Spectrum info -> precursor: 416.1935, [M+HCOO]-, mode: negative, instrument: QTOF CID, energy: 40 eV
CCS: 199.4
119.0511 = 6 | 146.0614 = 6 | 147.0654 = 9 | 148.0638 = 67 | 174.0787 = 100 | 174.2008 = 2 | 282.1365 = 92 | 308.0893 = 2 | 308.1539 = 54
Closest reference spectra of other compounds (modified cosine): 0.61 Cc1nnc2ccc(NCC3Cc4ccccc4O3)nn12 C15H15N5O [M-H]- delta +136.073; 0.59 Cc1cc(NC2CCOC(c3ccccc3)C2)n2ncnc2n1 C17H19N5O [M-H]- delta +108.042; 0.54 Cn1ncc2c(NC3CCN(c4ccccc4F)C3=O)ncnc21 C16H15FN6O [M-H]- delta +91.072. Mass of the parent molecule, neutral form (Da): 371.1957. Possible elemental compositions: C14H26ClN9O (+1.1 ppm), C19H25N5O3 (-1.2 ppm), C14H25F4N5O2 (+2.3 ppm), C19H28ClF2N3 (+3.5 ppm), C13H30ClN5O5 (+4.7 ppm); 50 CHNOPSFCl formulas within 10 ppm. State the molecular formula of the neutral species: C19H25N5O3. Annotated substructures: alcohol; methoxy; benzene ring; imidazole; pyrimidine. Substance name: (2R,3R)-2-(6-{[2-(2-methoxyphenyl)ethyl](methyl)amino}-9H-purin-9-yl)butane-1,3-diol. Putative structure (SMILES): COc1ccccc1CCN(C)c1ncnc2c1ncn2C(CO)C(C)O.
